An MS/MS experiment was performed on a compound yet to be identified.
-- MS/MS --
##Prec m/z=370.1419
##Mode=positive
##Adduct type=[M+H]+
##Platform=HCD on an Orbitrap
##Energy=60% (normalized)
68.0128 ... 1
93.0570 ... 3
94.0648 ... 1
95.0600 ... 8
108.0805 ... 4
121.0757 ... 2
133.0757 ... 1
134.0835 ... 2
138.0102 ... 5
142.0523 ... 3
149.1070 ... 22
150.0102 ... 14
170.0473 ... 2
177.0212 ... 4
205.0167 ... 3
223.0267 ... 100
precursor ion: C19H21ClN5O+
fragments: 205.0167 C10H6ClN2O+; 177.0212 C9H6ClN2+; 149.1070 C9H13N2+; 142.0523 C9H6N2+; 108.0805 C7H10N+; 95.0600 C5H7N2+
formula: C19H20ClN5O
groups: amide; benzene ring; piperidine; imidazole; pyrazole; aryl chloride
smiles: Cn1cc(C2CCCCN2C(=O)c2cn(-c3cccc(Cl)c3)cn2)cn1
